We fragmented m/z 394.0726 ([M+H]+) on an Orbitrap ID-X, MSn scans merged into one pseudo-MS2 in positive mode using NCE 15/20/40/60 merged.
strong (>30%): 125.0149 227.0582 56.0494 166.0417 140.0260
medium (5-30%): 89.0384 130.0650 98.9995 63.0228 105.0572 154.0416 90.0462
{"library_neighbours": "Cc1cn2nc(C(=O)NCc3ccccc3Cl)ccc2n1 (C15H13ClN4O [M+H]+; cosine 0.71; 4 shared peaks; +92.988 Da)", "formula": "C18H17Cl2N3O3", "fragments": "227.0582 C10H12ClN2O2+; 166.0417 C9H9ClN+; 140.0260 C7H7ClN+; 130.0650 C9H8N+; 125.0149 C7H6Cl+; 105.0572 C7H7N+; 89.0384 C7H5+; 56.0494 C3H6N+", "smiles": "O=C(NCc1ccc(Cl)cc1)NCC1CN(c2ccc(Cl)cc2)C(=O)O1"}
